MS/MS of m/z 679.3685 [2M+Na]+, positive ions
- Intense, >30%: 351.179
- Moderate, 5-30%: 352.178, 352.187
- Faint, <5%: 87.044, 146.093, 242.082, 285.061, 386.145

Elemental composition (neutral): C18H24N4O2
Which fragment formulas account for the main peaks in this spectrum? 351.179 C18H24N4NaO2+
What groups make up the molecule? amide; methoxy; pyridine; pyrazole
In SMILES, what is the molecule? COC1CC(N(C)C(=O)c2cnc3c(cnn3C3CCCC3)c2)C1
Instrument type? Bruker timsTOF Pro 2
Collision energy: 40 eV
Collision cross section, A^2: 269.1
